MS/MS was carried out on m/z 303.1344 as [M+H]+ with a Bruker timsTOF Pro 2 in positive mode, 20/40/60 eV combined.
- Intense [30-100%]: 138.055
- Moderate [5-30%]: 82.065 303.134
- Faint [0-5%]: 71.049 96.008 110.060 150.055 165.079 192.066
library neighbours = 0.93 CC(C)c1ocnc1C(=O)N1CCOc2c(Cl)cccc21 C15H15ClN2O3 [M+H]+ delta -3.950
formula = C16H18N2O4
fragments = 192.066 C10H10NO3+, 138.055 C7H8NO2+, 110.060 C6H8NO+, 82.065 C5H8N+
smiles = COc1ccc2c(c1)N(C(=O)c1ncoc1C(C)C)CCO2
